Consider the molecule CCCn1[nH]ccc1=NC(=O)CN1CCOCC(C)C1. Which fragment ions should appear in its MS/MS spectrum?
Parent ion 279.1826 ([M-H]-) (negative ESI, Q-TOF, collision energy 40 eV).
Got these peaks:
82.042 = 100 <C3H4N3->
124.088 = 31 <C6H10N3->
279.183 = 9 <C14H23N4O2->
136.051 = 5 <C6H6N3O->
207.126 = 5 <C10H15N4O->
237.137 = 3 <C11H17N4O2->
94.041 = 3 <C4H4N3->
193.109 = 3 <C9H13N4O->
108.020 = 2 <C4H2N3O->
209.140 = 2 <C10H17N4O->
